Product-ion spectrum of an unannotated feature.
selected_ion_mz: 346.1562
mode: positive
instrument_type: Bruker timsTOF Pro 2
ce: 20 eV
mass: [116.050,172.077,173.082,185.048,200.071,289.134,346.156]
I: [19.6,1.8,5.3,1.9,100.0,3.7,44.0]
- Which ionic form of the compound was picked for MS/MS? [M+H]+
- Theoretical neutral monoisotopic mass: 345.1477
- Determine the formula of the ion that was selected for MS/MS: C21H20N3O2+
- Dominant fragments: 289.134 C19H17N2O+, 200.071 C12H10NO2+, 173.082 C11H11NO+, 116.050 C8H6N+
- Looking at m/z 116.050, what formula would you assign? C8H6N+
- What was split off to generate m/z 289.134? C2H3NO
- What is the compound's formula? C21H19N3O2
- Calc. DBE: 14
- Can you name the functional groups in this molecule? amide; methoxy; nitrile; benzene ring
- In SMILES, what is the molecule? COc1ccccc1-c1c[nH]cc1C(=O)N(C)Cc1ccc(C#N)cc1
